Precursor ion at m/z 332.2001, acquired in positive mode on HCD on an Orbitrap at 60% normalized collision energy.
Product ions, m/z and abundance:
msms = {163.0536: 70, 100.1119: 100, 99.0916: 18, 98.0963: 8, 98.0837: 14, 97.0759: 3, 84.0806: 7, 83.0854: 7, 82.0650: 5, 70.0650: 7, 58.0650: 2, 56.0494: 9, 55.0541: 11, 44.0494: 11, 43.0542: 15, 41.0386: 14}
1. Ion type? [M+H]+
2. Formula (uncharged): C15H29N3O3S
3. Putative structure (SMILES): CC(C)C(=O)N1CCCN(S(=O)(=O)N2CCCCC2C)CC1
